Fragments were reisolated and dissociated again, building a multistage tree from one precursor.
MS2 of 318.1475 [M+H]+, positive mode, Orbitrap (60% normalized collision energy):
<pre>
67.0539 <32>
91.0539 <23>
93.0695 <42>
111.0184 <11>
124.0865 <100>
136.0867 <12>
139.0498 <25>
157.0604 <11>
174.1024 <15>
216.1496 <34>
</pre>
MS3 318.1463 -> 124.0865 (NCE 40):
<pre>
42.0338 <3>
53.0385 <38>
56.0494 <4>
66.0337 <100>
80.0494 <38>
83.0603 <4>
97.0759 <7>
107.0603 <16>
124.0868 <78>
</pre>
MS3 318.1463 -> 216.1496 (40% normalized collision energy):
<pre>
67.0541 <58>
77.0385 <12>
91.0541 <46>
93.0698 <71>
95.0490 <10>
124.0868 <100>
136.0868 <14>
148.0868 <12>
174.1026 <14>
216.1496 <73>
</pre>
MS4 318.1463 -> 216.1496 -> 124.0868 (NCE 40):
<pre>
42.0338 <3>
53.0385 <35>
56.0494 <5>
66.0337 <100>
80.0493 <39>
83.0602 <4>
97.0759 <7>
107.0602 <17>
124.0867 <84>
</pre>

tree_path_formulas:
C16H21ClN5+ -(C10H11ClN2)-> C6H10N3+
C16H21ClN5+ -(C3H3ClN2)-> C13H18N3+ -(C7H8)-> C6H10N3+
formula: C16H20ClN5
smiles: Cc1ncnc(N2C3CCC2CC(n2cc(Cl)cn2)C3)c1C
